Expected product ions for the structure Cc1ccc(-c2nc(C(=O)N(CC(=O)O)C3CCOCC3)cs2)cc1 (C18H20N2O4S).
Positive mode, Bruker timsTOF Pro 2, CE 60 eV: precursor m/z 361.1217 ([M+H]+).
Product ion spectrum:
202.033	61	C11H8NOS+
174.038	100	C10H8NS+
173.030	5	C10H7NS+
172.022	4	C10H6NS+
159.014	22	C9H5NS+
147.027	16
142.066	8
141.058	3
140.051	4
135.027	2
130.066	60
123.027	3
117.058	12
103.055	4
91.055	7	C7H7+
84.975	3
Collision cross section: 185.7
